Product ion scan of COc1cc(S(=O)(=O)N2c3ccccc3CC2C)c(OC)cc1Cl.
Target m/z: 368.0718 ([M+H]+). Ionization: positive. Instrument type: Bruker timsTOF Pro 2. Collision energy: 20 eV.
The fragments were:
118.0658 11 C8H8N+
132.0817 5 C9H10N+
133.0894 100 C9H11N+
148.0759 2
196.0440 2 C9H10NO2S+
368.0717 2 C17H19ClNO4S+
CCS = 177.1
